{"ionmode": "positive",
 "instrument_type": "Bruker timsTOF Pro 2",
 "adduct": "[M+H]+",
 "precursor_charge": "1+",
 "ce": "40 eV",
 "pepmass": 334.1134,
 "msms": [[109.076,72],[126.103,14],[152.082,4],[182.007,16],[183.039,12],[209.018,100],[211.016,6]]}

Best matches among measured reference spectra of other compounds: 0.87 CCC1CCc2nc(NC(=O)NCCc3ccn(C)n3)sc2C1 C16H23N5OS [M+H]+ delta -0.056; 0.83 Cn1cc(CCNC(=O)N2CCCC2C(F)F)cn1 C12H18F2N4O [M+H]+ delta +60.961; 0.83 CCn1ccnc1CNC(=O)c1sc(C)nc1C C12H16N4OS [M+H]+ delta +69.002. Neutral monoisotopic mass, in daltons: 333.1060. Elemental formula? C15H16FN5OS. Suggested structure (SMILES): Cc1cc2sc(NC(=O)NCCc3ccn(C)n3)nc2cc1F.
